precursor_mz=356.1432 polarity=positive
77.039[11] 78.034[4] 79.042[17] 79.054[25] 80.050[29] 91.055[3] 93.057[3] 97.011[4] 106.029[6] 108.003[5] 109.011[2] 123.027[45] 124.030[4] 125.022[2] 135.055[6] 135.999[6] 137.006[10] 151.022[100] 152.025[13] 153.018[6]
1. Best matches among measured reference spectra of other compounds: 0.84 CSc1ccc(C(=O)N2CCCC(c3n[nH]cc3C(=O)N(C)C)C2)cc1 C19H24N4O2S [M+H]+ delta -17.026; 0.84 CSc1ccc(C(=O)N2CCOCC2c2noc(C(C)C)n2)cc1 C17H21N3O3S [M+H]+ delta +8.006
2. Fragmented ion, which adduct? [M+H]+
3. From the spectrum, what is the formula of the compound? C19H21N3O2S
4. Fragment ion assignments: 151.022 C8H7OS+, 123.027 C7H7S+, 80.050 C5H6N+
5. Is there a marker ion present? 77.039 = phenyl
6. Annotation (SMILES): CSc1ccc(C(=O)N2CCCN(C(=O)c3ccncc3)CC2)cc1
7. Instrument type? Bruker timsTOF Pro 2
8. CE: 60 eV
9. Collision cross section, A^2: 192.2
